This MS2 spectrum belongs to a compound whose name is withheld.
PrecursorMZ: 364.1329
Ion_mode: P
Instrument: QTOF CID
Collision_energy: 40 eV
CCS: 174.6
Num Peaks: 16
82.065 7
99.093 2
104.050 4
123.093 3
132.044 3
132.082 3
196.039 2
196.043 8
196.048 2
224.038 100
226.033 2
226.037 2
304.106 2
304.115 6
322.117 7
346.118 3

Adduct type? [M+H]+
Formula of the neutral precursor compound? C17H21N3O4S
Elucidated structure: c1(C(=O)N2C3CCC2CC(=O)NC3)cccc(N2CCCS2(=O)=O)c1
